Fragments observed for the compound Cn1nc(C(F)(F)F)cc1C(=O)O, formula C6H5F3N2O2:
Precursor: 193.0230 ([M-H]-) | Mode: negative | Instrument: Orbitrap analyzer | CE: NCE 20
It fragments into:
mz	64.006	68.995	79.030	129.026	149.033	193.022
rel_int	0.024	0.177	0.319	0.078	1.000	0.075
ann	C3N2-	CF3-	C4H3N2-	C5H3F2N2-	C5H4F3N2-	C6H4F3N2O2-
